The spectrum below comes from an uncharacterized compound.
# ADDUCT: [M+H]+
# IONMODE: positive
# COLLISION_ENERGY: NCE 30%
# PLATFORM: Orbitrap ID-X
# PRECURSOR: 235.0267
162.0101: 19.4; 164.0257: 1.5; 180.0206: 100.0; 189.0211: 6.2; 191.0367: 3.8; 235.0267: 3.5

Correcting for [M+H]+, the parent compound comes out at 235.0267 - 1.0073 = 234.0194 Da.
Searched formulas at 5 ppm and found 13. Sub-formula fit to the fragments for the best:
C10H7N2O3P 0.0 ppm, 100%
C11H7ClN2O2 -0.8 ppm, 100%
C8H10O6S -1.6 ppm, 8%
C11H7ClN2O2 and C10H7N2O3P tie on the fragments. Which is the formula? C11H7ClN2O2 (-0.8 ppm, RDBE 9).
Subformula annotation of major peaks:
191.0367 C10H8ClN2+, loss of carbon dioxide (CO2)
189.0211 C10H6ClN2+, loss of formic acid (or H2O + CO) (CH2O2)
Product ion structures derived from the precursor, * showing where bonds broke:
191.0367 *c1cc(-c2ccccc2Cl)ncn1
189.0211 *c1cc(-c2ccccc2Cl)ncn1
Record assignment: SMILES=n1cnc(-c2ccccc2Cl)cc1C(=O)O; formula=C11H7ClN2O2
